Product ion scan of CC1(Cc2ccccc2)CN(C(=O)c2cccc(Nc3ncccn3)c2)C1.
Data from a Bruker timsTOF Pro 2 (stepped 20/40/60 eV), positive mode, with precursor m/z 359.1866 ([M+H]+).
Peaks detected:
- 91.055  12 C7H7+
- 92.052  4
- 105.070  5 C8H9+
- 115.055  5 C9H7+
- 117.070  11 C9H9+
- 129.070  3 C10H9+
- 130.077  6 C10H10+
- 143.061  8 C9H7N2+
- 144.058  3
- 145.102  7 C11H13+
- 169.064  3 C12H9O+
- 170.072  100 C10H8N3+
- 172.086  5 C10H10N3+
- 198.067  97 C11H8N3O+
- 359.187  82 C22H23N4O+
